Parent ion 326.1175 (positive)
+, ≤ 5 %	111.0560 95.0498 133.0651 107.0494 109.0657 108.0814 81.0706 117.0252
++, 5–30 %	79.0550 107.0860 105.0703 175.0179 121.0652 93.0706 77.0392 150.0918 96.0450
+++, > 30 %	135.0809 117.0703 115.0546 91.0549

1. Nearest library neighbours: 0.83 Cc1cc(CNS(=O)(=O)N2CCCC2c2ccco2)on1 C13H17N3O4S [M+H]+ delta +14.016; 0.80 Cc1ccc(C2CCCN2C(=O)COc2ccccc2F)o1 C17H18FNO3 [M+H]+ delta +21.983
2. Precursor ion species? [M+H]+
3. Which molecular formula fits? C14H19N3O4S
4. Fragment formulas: 135.0809 C9H11O+, 117.0703 C9H9+, 115.0546 C9H7+, 91.0549 C7H7+, 79.0550 C6H7+
5. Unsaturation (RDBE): 7
6. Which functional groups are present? sulfonamide, pyrrolidine, furan
7. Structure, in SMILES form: Cc1cc(CNS(=O)(=O)N2CCCC2c2ccc(C)o2)on1
8. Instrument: Bruker timsTOF Pro 2
9. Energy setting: 40 eV
10. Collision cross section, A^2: 164.6
